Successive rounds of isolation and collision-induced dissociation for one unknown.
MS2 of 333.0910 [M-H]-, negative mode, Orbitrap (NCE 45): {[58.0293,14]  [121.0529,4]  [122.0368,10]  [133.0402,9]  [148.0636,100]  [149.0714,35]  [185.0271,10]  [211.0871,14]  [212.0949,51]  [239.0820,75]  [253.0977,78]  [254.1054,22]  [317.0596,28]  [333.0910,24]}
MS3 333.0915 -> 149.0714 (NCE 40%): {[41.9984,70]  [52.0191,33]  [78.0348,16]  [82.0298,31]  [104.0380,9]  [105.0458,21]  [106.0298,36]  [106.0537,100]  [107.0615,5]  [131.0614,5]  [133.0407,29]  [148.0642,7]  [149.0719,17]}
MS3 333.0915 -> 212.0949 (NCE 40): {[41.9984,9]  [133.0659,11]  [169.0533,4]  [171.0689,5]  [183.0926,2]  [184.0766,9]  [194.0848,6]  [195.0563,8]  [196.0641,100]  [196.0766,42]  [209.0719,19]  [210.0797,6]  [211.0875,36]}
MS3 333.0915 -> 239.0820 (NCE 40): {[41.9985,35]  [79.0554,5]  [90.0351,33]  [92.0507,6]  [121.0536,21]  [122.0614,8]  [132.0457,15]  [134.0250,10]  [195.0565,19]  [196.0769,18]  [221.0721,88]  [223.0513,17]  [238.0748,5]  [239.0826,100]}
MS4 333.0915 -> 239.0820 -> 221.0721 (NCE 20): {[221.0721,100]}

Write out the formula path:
C16H17N2O4S- -(C8H8O3S)-> C8H9N2O-
formula	C16H18N2O4S
smiles	COc1ccc(C)cc1S(=O)(=O)Nc1ccc(NC(C)=O)cc1
